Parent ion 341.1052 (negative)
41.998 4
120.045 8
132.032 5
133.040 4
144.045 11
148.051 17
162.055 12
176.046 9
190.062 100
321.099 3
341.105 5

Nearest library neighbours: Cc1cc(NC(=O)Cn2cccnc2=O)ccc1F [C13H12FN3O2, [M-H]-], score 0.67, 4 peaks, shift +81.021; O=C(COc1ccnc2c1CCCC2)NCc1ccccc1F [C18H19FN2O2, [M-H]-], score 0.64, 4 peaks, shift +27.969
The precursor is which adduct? [M-H]-
exact_mass_neutral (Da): 342.1128
What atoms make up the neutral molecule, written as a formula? C17H15FN4O3
Major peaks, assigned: 190.062 C9H8N3O2-, 148.051 C7H6N3O-, 144.045 C9H6NO-
Which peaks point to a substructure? 41.998 = cyanate
Annotated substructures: amide; benzene ring; pyridine; aryl fluoride
Proper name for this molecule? N-(2-FLUORO-5-METHYLPHENYL)-2-[5-(5-METHYL-1,3,4-OXADIAZOL-2-YL)-2-OXO-1,2-DIHYDROPYRIDIN-1-YL]ACETAMIDE
Resolved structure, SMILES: Cc1ccc(F)c(NC(=O)Cn2cc(-c3nnc(C)o3)ccc2=O)c1
Instrument: Orbitrap ID-X
Which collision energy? 30% (normalized)
